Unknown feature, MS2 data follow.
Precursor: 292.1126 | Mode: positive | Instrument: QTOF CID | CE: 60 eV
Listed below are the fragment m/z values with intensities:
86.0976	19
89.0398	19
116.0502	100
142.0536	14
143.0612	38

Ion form [M+H]+; neutral M computed as 292.1126 - 1.0073 = 291.1053.
39 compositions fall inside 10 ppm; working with C14H17N3O2S (+4.0 ppm; RDBE 8).
Top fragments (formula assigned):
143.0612 C9H7N2+, loss of C5H11NO2S
142.0536 C9H6N2+, loss of C5H12NO2S
86.0976 C5H12N+, loss of C9H6N2O2S
Note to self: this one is O=S(=O)(Nc1cccc2cccnc12)N1CCCCC1, C14H17N3O2S.
